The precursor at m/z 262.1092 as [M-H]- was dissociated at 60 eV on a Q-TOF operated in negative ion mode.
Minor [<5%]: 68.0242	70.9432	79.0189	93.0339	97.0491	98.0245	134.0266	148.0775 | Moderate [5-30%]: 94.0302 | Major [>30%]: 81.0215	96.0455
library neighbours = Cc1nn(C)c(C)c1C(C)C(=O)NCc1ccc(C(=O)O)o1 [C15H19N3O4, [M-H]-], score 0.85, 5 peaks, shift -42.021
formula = C14H17NO4
smiles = O=C(CC1=CCCCC1)NCc1ccc(C(=O)O)o1
